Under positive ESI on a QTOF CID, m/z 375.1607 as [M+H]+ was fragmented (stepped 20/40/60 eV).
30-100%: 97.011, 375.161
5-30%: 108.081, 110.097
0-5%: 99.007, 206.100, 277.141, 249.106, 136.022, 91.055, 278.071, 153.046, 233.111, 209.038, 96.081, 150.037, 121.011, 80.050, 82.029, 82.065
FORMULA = C17H22N6O2S
SMILES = NC(=O)Cn1cc(C(=O)N(Cc2ccsc2)C2CC23CCNCC3)nn1
